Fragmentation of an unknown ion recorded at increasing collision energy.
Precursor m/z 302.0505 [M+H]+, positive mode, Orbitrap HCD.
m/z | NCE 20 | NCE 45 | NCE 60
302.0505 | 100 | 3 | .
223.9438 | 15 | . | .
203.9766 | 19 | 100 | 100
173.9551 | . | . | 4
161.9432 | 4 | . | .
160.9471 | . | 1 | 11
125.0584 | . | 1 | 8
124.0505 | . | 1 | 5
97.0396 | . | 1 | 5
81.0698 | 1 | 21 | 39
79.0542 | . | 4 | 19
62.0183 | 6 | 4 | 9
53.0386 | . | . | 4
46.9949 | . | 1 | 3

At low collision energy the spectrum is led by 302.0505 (C11H17BrN3O2+); at high energy, 203.9766 (C5H7BrN3O+) takes over.
Formula: C11H16BrN3O2
Smiles: Cn1ncc(NC2CCC(O)CC2)c(Br)c1=O
